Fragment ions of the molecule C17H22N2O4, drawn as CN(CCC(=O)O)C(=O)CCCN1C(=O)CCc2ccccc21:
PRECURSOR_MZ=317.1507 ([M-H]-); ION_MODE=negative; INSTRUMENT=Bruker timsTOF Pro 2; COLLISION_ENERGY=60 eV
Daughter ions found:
116.052  0.10, 128.048  0.05, 131.037  0.10, 144.046  0.60, 146.061  1.00
CCS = 176.7
